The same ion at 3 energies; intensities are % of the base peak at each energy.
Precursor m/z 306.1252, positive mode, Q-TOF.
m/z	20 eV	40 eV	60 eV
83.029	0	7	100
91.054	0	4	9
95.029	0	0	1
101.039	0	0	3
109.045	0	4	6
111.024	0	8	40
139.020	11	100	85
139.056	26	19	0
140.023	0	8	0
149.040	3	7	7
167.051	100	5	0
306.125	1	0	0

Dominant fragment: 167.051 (C9H8FO2+) at low energy, 83.029 (C5H4F+) at high energy.
1. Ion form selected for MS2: [M+H]+
2. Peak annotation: 167.051 C9H8FO2+, 139.056 C8H8FO+, 139.020 C7H4FO2+, 111.024 C6H4FO+, 83.029 C5H4F+
3. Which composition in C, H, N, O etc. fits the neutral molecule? C15H16FN3O3
4. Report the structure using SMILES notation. CCOc1c(F)cccc1C(=O)NCc1nc(C2CC2)no1
